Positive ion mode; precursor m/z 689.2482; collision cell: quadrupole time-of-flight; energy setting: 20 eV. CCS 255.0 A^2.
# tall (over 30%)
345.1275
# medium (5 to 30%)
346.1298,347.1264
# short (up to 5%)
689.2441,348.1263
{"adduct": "[2M+H]+", "neutral_mass": "344.1195", "formula": "C18H20N2O3S", "rdbe": "10"}
